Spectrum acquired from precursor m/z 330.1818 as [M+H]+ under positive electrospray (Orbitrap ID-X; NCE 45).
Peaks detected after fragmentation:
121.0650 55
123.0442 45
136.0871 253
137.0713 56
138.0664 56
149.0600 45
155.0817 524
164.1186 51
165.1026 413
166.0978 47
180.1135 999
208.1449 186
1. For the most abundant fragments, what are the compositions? 208.1449 C11H18N3O+; 180.1135 C9H14N3O+; 165.1026 C9H13N2O+; 164.1186 C9H14N3+; 138.0664 C6H8N3O+; 137.0713 C7H9N2O+; 136.0871 C7H10N3+; 121.0650 C8H9O+
2. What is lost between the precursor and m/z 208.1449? C7H6O2
3. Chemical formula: C18H23N3O3
4. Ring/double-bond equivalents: 9
5. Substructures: amide; phenol; benzene ring; pyrazole
6. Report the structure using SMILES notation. c1c(O)ccc2c1OCCN(C(=O)c1cc(C(C)C)nn1CC)C2
